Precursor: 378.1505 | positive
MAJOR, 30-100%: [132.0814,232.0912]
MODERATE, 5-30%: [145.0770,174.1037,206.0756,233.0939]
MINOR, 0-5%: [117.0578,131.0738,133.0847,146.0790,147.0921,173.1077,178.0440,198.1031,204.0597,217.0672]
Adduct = [M+H]+
Formula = C19H19N7S
Fragments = 232.0912 C12H14N3S+, 217.0672 C11H11N3S+, 206.0756 C10H12N3S+, 204.0597 C10H10N3S+, 174.1037 C10H12N3+
Smiles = CCc1ccc(-c2nnc(SC(C)c3nnnn3-c3ccccc3)[nH]2)cc1
Instrument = Bruker timsTOF Pro 2
Collision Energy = 40 eV
Ccs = 195.3
